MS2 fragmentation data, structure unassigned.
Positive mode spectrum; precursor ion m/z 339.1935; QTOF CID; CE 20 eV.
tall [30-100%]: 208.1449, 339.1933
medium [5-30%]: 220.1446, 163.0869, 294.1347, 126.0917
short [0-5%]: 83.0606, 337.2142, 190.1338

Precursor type [M+H]+; M(neutral) = 339.1935 - 1.0073 = 338.1862 Da.
Elemental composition C18H22N6O (+2.1 ppm, RDBE 11), picked from 35 formulas within 10 ppm.
Taking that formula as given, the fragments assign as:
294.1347 C16H16N5O+, loss of dimethylamine or ethylamine (C2H7N)
220.1446 C12H18N3O+, loss of C6H5N3
208.1449 C11H18N3O+, loss of C7H5N3
163.0869 C9H11N2O+, loss of C9H12N4
126.0917 C7H12NO+, loss of C11H11N5
The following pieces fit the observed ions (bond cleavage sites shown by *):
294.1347 *C(=O)CCC(CNc1cccnc1C#N)C(*)c1nccn1C
220.1446 *CC1CCC(=O)N(CC)C1c1nccn1C
208.1449 *C1CCC(=O)N(CC)C1c1nccn1C
126.0917 *C1CCC(=O)N(CC)C1*
The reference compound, CCN1C(=O)CCC(CNc2cccnc2C#N)C1c1nccn1C, has the formula C18H22N6O.
